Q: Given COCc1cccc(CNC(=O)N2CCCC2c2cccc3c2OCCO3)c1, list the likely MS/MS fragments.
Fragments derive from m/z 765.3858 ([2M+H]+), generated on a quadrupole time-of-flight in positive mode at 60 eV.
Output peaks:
strong (>30%): 187.076 206.118 334.145 351.170
medium (5-30%): 70.066 120.082 146.061 149.061 189.092 291.139 308.166 383.197
